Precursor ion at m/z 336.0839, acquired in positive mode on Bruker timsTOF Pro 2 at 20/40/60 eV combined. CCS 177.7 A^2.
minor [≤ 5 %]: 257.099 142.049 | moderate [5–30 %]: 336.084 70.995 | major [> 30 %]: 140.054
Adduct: [M+H]+
Formula: C15H17N3O2S2
Fragments: 257.099 C14H15N3S+; 140.054 C7H10NS+
Smiles: CC(C)c1nc(CN(c2ccc(C#N)cc2)S(C)(=O)=O)cs1
